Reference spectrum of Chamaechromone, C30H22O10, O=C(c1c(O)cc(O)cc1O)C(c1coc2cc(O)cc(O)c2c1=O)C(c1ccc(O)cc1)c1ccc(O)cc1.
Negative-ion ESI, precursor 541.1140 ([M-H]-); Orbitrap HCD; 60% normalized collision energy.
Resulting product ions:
125.0241 : 1.000 C6H5O3-
217.0134 : 0.304 C11H5O5-
151.0034 : 0.233 C7H3O4-
57.0342 : 0.161
197.0600 : 0.141 C13H9O2-
146.0370 : 0.094 C9H6O2-
107.0135 : 0.093 C6H3O2-
65.0029 : 0.075
83.0135 : 0.060
161.0240 : 0.046 C9H5O3-
191.0343 : 0.045 C10H7O4-
233.0444 : 0.039
189.0186 : 0.037 C10H5O4-
147.0449 : 0.035 C9H7O2-
190.0266 : 0.034 C10H6O4-
145.0290 : 0.027 C9H5O2-
